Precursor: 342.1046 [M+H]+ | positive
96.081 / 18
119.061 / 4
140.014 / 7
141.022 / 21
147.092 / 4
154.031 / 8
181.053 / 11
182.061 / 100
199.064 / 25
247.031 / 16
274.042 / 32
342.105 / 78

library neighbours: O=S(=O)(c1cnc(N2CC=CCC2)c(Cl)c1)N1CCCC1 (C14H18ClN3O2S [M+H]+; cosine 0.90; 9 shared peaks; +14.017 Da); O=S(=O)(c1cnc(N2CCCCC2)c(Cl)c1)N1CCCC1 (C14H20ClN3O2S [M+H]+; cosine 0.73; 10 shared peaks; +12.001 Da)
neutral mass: 341.0965
formula: C15H20ClN3O2S
fragments: 274.042 C10H13ClN3O2S+, 141.022 C6H6ClN2+, 96.081 C6H10N+
smiles: CC1=CCN(c2ncc(S(=O)(=O)N3CCCC3)cc2Cl)CC1
instrument: Bruker timsTOF Pro 2
collision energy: stepped 20/40/60 eV
ccs: 181.1
